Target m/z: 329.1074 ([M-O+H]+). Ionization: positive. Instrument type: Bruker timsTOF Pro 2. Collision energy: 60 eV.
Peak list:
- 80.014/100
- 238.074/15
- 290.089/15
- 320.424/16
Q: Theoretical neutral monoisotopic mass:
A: 344.0943
Q: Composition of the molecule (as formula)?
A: C16H16N4O3S
Q: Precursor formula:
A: C16H17N4O2S+
Q: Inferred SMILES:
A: c1cccnc1-c1noc(C)c1C(=O)N(C)Cc1cc(OC)ns1
